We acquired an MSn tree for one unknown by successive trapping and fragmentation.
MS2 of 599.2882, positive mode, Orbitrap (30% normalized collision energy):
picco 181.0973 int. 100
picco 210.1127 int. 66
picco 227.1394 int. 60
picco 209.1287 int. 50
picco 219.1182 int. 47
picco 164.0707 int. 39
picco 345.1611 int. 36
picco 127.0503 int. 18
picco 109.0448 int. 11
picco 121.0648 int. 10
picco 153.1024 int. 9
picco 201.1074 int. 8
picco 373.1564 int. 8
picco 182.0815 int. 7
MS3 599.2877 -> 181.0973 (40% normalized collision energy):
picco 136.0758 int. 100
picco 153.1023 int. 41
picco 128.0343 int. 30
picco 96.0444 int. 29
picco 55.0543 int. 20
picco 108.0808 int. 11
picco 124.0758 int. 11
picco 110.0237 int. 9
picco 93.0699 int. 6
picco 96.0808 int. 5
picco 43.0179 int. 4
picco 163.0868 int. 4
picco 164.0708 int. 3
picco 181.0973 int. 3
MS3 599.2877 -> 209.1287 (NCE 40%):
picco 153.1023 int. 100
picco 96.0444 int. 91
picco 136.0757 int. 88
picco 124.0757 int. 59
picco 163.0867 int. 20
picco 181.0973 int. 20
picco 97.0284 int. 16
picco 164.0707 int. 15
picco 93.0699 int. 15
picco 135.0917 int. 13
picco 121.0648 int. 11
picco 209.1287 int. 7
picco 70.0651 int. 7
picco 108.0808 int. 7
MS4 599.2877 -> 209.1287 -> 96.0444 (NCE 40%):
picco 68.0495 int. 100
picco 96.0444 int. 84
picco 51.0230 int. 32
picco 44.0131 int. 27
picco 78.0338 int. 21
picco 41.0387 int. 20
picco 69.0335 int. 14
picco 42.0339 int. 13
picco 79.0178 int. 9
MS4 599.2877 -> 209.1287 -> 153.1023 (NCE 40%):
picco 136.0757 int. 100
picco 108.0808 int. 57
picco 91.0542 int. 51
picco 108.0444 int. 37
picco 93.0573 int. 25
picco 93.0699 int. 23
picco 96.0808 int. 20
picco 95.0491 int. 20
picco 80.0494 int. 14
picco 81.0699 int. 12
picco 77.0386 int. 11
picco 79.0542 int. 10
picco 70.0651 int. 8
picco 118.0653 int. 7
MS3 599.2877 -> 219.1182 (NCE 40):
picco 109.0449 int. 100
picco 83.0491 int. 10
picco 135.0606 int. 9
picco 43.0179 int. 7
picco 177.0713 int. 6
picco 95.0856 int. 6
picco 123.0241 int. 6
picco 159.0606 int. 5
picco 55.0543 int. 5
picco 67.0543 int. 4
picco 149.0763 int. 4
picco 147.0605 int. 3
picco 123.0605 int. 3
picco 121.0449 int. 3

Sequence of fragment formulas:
C31H40FN4O7+ -(C22H27FN2O5)-> C9H13N2O2+
C31H40FN4O7+ -(C20H23FN2O5)-> C11H17N2O2+ -(C6H11NO)-> C5H6NO+
C31H40FN4O7+ -(C20H23FN2O5)-> C11H17N2O2+ -(C3H4O)-> C8H13N2O+
C31H40FN4O7+ -(C17H24N4O6)-> C14H16FO+
- Selected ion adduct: [M+H]+
- Based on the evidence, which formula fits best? C31H39FN4O7
- What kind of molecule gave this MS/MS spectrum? Organic acids and derivatives > Carboxylic acids and derivatives > Carboxylic acid derivatives
- What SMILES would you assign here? N1CCC(CC(C=CC(=O)OCC)NC(=O)C(CC(=O)C(NC(=O)c2cc(C)on2)C(C)C)Cc2ccc(F)cc2)C1=O
- Common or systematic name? Rupintrivir
